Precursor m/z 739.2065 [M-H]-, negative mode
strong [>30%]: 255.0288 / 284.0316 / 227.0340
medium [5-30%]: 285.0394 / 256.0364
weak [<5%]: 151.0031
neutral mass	740.2164
formula	C33H40O19
fragments	285.0394 C15H9O6-; 284.0316 C15H8O6-; 255.0288 C14H7O5-
rdbe	14
class	Phenylpropanoids and polyketides > Flavonoids > Flavonoid glycosides
np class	Shikimates and Phenylpropanoids / Flavonoids / Flavonols
smiles	CC1OC(OCC2OC(Oc3c(-c4ccc(O)cc4)oc4cc(O)cc(O)c4c3=O)C(OC3OC(C)C(O)C(O)C3O)C(O)C2O)C(O)C(O)C1O
name	Clitorin
instrument	Orbitrap ID-X
collision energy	60% (normalized)
